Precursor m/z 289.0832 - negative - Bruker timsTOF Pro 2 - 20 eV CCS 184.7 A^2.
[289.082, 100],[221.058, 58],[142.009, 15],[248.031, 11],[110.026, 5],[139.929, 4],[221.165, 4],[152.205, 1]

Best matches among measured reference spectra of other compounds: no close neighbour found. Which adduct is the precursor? [M-H]-. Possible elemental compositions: C14H14N2O5 (+0.7 ppm), C14H20ClFOS (-0.9 ppm), C15H18N2S2 (-2.3 ppm), C7H19FN4O3S2 (+7.6 ppm), C14H14F4O2 (-8.7 ppm); 45 CHNOPSFCl formulas within 10 ppm. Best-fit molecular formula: C14H14N2O5. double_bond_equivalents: 9. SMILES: O=C(NC1COCC1NC(=O)c1ccco1)c1ccco1. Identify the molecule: N-[(3R,4S)-4-(furan-2-amido)oxolan-3-yl]furan-2-carboxamide.
